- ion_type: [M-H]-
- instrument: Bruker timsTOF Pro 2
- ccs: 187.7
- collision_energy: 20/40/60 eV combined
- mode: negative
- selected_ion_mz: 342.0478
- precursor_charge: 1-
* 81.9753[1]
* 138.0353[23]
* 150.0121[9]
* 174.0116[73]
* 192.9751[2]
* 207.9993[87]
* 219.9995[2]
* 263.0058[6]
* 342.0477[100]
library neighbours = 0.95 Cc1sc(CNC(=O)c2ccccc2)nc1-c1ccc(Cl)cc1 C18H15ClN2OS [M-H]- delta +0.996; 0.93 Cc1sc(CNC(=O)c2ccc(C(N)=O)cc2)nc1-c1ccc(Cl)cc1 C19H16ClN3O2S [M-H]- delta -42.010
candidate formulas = C17H14ClN3OS (+1.4 ppm), C13H4F3N9 (+2.6 ppm), C9H12F3N5O4S (-3.3 ppm), C8H15Cl2N7O4 (-3.4 ppm), C10H10F5N5OS (+7.2 ppm); 102 CHNOPSFCl formulas within 10 ppm
formula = C17H14ClN3OS
smiles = Cc1sc(CNC(=O)c2ccncc2)nc1-c1ccc(Cl)cc1
